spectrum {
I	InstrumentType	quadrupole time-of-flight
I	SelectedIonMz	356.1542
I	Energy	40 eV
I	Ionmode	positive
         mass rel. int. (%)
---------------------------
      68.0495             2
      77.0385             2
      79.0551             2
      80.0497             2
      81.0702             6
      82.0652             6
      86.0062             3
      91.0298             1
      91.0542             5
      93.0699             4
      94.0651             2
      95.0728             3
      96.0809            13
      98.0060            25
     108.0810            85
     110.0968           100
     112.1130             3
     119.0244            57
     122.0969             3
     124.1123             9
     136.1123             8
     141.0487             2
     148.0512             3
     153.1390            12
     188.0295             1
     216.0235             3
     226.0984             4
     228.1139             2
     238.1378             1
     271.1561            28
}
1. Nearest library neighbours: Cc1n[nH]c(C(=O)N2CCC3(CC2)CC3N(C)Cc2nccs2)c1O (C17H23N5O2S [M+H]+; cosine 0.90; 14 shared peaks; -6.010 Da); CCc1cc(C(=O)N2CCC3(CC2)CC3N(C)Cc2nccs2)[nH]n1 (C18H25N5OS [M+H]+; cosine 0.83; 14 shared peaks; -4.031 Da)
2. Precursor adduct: [M+H]+
3. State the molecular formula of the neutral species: C18H21N5OS
4. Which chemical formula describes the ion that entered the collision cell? C18H22N5OS+
5. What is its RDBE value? 11
6. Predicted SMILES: CN(Cc1nccs1)C1CC12CCN(C(=O)c1c[nH]c(C#N)c1)CC2
